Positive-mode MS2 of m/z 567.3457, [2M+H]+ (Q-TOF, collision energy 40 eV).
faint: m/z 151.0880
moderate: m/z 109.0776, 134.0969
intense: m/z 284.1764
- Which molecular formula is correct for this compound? C17H21N3O
- 2D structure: Cc1n[nH]c(C)c1CCC(=O)N1CCc2ccccc2C1
